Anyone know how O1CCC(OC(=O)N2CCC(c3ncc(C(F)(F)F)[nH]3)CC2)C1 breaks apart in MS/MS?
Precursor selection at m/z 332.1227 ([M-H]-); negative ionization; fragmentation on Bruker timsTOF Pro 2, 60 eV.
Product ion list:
88.001:5 149.052:5[C8H6FN2-] 158.072:7[C9H8N3-] 161.033:13[C6H4F3N2-] 174.042:4[C7H5F3N2-] 178.079:43[C9H9FN3-] 198.085:20[C9H10F2N3-] 218.091:100[C9H11F3N3-]
CCS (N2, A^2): 189.2
